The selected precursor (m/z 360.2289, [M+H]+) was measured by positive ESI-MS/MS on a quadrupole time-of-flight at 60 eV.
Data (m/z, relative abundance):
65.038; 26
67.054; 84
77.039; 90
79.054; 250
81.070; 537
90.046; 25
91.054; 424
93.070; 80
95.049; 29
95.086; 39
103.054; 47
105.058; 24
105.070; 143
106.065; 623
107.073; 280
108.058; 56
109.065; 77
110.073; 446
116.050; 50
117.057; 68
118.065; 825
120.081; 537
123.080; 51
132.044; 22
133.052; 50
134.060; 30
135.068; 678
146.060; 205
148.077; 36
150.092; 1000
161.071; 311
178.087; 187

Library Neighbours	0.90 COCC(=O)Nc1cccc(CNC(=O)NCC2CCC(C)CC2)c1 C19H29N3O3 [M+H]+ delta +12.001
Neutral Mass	359.2209
Formula	C20H29N3O3
Smiles	COCC(=O)Nc1cccc(CNC(=O)N2CC3CCCCCCC32)c1
